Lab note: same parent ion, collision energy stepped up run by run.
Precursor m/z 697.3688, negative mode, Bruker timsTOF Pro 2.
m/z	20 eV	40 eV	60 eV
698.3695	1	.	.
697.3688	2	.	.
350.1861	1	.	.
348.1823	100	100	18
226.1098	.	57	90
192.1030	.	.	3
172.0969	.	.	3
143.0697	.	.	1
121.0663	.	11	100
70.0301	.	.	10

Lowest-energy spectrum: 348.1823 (C19H26NO5-) on top. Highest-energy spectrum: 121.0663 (C8H9O-) on top.
adduct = [2M-H]-
formula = C19H27NO5
smiles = Cc1ccc(C)c(OCCC(=O)NCC(C(=O)O)C2CCOCC2)c1
name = 3-[3-(2,5-dimethylphenoxy)propanamido]-2-(oxan-4-yl)propanoic acid
